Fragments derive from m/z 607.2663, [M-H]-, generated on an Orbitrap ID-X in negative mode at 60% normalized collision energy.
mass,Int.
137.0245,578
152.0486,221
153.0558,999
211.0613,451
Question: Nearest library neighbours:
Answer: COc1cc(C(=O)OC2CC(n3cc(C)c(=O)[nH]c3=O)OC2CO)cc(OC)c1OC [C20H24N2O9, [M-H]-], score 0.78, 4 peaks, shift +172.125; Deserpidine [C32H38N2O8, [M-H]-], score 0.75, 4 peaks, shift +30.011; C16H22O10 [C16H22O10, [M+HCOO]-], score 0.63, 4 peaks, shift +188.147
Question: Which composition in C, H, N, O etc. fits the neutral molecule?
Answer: C33H40N2O9
Question: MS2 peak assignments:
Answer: 211.0613 C10H11O5-; 153.0558 C8H9O3-; 152.0486 C8H8O3-
Question: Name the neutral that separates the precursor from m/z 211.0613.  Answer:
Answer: C23H28N2O4
Question: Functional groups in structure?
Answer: ester; methoxy; tertiary amine; benzene ring; indole; piperidine
Question: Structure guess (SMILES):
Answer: COC(=O)C1C2CC3c4[nH]c5cc(OC)ccc5c4CCN3CC2CC(OC(=O)c2cc(OC)c(OC)c(OC)c2)C1OC
Question: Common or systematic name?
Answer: reserpine
Question: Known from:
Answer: Rauvolfia serpentina, Rauvolfia verticillata, Alstonia constricta and others
